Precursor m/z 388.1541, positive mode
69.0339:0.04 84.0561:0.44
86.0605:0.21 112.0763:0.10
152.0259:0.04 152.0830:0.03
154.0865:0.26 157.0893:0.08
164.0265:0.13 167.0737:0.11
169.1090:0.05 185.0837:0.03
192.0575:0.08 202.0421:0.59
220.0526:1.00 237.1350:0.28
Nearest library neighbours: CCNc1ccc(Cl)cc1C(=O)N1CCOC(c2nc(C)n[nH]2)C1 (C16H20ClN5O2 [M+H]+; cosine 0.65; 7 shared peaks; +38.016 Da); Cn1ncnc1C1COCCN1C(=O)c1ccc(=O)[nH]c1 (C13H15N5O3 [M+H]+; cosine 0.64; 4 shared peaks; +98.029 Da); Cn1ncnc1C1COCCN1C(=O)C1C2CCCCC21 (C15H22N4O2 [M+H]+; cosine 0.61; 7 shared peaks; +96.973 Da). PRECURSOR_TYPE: [M+H]+. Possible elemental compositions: C16H22F5NO4 (-0.2 ppm), C16H23ClFN5O3 (-1.3 ppm), C19H22ClN5O2 (+1.6 ppm), C10H23FN7O6P (+9.5 ppm); 99 CHNOPSFCl formulas within 10 ppm. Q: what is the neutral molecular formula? C19H22ClN5O2. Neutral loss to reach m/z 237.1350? C8H6ClN. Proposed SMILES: Cn1ncnc1C1COCCN1C(=O)CCCn1ccc2cc(Cl)ccc21. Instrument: Bruker timsTOF Pro 2. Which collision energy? 40 eV. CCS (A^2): 178.2.
